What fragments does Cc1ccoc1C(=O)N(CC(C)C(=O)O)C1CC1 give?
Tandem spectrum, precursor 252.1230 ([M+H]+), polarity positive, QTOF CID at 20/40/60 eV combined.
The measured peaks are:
Ion m/z	Intensity	Annotation
70.0651	6	C4H8N+
81.0334	3	C5H5O+
109.0287	100	C6H5O2+
126.0919	10	C7H12NO+
178.0869	11	C10H12NO2+
234.1123	5	C13H16NO3+
